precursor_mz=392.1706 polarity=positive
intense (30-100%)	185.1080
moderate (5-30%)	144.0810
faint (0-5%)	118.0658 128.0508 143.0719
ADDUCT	[M+H]+
CANDIDATE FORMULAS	C19H23F2N5S (-2.3 ppm), C19H20F3N5O (+3.4 ppm), C22H19F2N5 (+6.3 ppm), C13H25F4N5O2S (-8.1 ppm); 99 CHNOPSFCl formulas within 10 ppm
FORMULA	C19H20F3N5O
SMILES	Cc1nn(-c2ccccc2)c(C)c1CN(C)C(=O)Cn1ccc(C(F)(F)F)n1
NAME	N-[(3,5-dimethyl-1-phenyl-1H-pyrazol-4-yl)methyl]-N-methyl-2-[3-(trifluoromethyl)-1H-pyrazol-1-yl]acetamide
INSTRUMENT	Bruker timsTOF Pro 2
COLLISION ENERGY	20/40/60 eV combined
CCS	181.2
